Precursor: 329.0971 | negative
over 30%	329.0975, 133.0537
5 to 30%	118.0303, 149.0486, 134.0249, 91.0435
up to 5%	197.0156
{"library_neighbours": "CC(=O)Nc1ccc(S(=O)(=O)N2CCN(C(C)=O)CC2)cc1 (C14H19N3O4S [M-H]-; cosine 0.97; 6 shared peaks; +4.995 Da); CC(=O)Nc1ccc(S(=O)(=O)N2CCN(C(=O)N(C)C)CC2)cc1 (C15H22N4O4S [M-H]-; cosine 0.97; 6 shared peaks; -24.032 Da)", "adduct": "[M-H]-", "neutral_mass": "330.1038", "candidate_formulas": "C17H18N2O3S (+1.7 ppm), C9H22N4O5S2 (+3.7 ppm), C8H23N6O2PS2 (-5.4 ppm), C15H17F3N2OS (+9.1 ppm); 74 CHNOPSFCl formulas within 10 ppm", "formula": "C17H18N2O3S", "groups": "amide; aniline nitrogen; sulfonamide; benzene ring", "smiles": "CC(=O)Nc1ccc(S(=O)(=O)N2CCCc3ccccc32)cc1", "instrument": "Bruker timsTOF Pro 2", "collision_energy": "stepped 20/40/60 eV", "ccs": "180.5"}
